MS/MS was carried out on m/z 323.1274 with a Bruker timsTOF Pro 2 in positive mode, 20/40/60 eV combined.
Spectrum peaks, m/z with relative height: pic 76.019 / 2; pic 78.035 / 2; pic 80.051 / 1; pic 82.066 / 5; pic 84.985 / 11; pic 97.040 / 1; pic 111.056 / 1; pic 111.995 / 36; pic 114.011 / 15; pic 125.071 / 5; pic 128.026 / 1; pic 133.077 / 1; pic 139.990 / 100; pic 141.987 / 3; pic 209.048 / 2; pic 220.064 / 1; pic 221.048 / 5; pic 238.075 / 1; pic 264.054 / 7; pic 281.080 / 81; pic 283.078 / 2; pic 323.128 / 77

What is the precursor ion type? [M+H]+. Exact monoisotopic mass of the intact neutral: 322.1197. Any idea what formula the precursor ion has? C15H20ClN4O2+. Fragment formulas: 281.080 C12H14ClN4O2+; 264.054 C12H11ClN3O2+; 221.048 C11H10ClN2O+; 139.990 C6H3ClNO+; 125.071 C6H9N2O+; 114.011 C5H5ClN+; 111.995 C5H3ClN+; 82.066 C5H8N+. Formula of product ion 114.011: C5H5ClN+. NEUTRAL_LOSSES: C3H6 (propene) to 281.080. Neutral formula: C15H19ClN4O2. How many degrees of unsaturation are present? 8. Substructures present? amide; urea; pyridine; piperidine; aryl chloride. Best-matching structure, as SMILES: CC(C)N1C(=O)NC2CN(C(=O)c3ccncc3Cl)CCC21.
